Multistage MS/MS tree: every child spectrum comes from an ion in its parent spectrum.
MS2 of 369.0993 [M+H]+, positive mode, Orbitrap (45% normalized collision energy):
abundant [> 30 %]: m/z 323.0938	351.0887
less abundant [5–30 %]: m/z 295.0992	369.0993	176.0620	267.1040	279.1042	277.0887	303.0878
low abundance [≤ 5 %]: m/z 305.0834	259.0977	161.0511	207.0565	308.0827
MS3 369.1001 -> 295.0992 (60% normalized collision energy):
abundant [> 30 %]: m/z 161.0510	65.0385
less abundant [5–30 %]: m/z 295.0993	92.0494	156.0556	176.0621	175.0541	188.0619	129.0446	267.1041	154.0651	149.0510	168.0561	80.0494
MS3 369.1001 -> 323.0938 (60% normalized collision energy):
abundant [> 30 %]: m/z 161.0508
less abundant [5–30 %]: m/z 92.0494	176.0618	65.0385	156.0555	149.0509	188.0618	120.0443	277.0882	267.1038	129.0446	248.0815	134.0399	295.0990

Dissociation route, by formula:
C18H14FN4O4+ -(C2H2O3)-> C16H12FN4O+
C18H14FN4O4+ -(CH2O2)-> C17H12FN4O2+
Formula: C18H13FN4O4
Smiles: O=C(O)c1ccc(Nc2nc(Nc3cccc(C(=O)O)c3)ncc2F)cc1
